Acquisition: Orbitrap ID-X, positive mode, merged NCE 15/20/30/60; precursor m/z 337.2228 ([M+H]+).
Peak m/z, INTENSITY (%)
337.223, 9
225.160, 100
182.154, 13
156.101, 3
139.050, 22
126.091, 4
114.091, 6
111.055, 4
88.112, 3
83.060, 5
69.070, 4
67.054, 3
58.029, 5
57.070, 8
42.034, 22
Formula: C17H28N4O3
Rdbe: 6
Smiles: CCCCN(C)C(=O)C1CCN(C(=O)c2cn(C)c(=O)n2C)CC1
